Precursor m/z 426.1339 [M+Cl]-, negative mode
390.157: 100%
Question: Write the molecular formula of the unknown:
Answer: C21H21N5O3
Question: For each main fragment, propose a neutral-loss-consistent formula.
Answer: 390.157 C21H20N5O3-
Question: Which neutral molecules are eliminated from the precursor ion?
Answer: ClH (hydrogen chloride) to 390.157
Question: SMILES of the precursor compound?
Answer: Cc1c(NC(=O)c2ccc(-n3cnnc3)cc2)cccc1C(=O)N1CCOCC1
Question: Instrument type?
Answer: Orbitrap ID-X
Question: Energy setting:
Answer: NCE 15
